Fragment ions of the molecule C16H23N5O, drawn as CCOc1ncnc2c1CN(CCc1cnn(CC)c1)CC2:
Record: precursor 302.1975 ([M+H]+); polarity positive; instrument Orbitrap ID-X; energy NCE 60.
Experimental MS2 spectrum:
strong (>30%): 95.0601 [C5H7N2+] 123.0914 [C7H11N2+]
medium (5-30%): 68.0492 [C4H6N+] 123.0550 [C6H7N2O+]
weak (<5%): 69.0444 [C3H5N2+] 96.0441 42.0337 [C2H4N+]
